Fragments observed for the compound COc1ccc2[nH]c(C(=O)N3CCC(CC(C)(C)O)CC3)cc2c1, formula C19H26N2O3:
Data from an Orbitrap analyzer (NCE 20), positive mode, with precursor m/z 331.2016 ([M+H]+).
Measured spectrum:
strong (>30%): 166.122 [C10H16NO+] 313.191 [C19H25N2O2+] 140.143 [C9H18N+] 184.133 [C10H18NO2+] 174.055 [C10H8NO2+] 158.154 [C9H20NO+]
medium (5-30%): 331.201 [C19H27N2O3+]
weak (<5%): 128.070 123.080 [C8H11O+] 123.117 [C9H15+] 138.091 [C8H12NO+]
